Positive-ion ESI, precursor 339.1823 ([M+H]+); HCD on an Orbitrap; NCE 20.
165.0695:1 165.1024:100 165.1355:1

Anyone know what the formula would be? C19H22N4O2. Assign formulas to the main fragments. 165.1024 C9H13N2O+. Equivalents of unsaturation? 11. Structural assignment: C(O)Cn1ncc2c1CCCC2NC(=O)c1cc2cc(C)ccc2[nH]1.
